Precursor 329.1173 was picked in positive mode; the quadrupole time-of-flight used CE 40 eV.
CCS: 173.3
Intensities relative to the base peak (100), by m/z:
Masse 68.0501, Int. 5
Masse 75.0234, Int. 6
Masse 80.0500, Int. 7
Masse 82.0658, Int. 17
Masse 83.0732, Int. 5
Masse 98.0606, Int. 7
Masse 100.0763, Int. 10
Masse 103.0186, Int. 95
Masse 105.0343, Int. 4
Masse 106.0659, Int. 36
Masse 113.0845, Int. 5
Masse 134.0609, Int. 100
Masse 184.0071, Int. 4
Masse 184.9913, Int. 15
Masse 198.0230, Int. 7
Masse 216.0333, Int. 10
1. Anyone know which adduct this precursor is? [M+H]+
2. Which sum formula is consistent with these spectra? C14H20N2O5S
3. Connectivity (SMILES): CNC(=O)c1ccc(S(=O)(=O)N2CC(OC)CC2CO)cc1
